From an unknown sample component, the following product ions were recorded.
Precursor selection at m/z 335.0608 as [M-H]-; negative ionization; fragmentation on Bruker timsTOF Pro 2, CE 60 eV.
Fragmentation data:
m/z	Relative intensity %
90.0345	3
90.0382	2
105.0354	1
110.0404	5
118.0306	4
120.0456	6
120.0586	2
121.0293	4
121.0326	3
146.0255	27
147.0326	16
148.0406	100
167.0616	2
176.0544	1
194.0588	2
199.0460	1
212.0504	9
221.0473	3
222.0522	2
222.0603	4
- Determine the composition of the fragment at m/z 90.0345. C6H4N-
- Neutral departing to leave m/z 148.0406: C8H7ClFNO
- Suggest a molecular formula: C16H14ClFN2O3
- Can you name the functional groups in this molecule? amide, phenol, benzene ring, aryl fluoride, aryl chloride
- Candidate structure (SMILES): CNC(=O)c1cc(NC(=O)Cc2ccc(O)cc2Cl)ccc1F
